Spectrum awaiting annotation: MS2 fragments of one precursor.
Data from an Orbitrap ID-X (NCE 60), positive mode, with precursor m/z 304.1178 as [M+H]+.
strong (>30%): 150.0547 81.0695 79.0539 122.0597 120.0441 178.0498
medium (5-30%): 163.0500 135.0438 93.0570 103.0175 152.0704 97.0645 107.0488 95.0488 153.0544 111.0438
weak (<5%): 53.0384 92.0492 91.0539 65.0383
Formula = C16H17NO5
Smiles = COC(=O)c1ccc(NC(=O)C2CC=CCC2C(=O)O)cc1
